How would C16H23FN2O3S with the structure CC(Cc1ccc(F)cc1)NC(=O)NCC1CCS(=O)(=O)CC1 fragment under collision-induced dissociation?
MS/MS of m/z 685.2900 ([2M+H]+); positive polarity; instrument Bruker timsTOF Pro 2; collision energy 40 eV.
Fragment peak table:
strong (>30%): 164.072 164.075 [C6H14NO2S+]
medium (5-30%): 147.046 154.102 [C9H13FN+]
CCS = 247.2
